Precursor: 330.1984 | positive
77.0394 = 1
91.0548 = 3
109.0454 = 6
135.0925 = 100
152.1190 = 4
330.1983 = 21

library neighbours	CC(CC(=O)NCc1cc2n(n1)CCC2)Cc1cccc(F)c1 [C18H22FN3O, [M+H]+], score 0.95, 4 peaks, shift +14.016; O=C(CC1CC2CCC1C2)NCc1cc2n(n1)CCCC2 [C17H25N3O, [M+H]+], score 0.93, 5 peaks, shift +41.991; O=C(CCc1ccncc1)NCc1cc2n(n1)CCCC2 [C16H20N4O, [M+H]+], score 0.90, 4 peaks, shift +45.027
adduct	[M+H]+
neutral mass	329.1903
candidate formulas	C19H24FN3O (+2.4 ppm), C19H27N3S (-4.4 ppm), C12H21F2N9 (+7.1 ppm), C10H28ClN7O3 (-9.4 ppm), C12H29FN3O4P (+9.6 ppm); 25 CHNOPSFCl formulas within 10 ppm
formula	C19H24FN3O
fragments	109.0454 C7H6F+
diagnostic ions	109.0454 = fluorobenzyl, 91.0548 = benzyl/tropylium
rdbe	9
smiles	CC(CC(=O)NCc1cc2n(n1)CCCC2)Cc1cccc(F)c1
instrument	Bruker timsTOF Pro 2
collision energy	20/40/60 eV combined
ccs	172.0
